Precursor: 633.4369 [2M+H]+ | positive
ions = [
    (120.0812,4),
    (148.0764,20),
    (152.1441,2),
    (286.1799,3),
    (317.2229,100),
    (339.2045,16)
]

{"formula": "C19H28N2O2", "precursor_ion": "C38H57N4O4+", "fragments": "317.2229 C19H29N2O2+, 148.0764 C9H10NO+, 120.0812 C8H10N+", "name": "N-methyl-4-{[N-methyl-2-(3-methylcyclohexyl)acetamido]methyl}benzamide", "smiles": "CNC(=O)c1ccc(CN(C)C(=O)CC2CCCC(C)C2)cc1", "instrument": "Bruker timsTOF Pro 2", "collision_energy": "stepped 20/40/60 eV", "ccs": "257.0"}
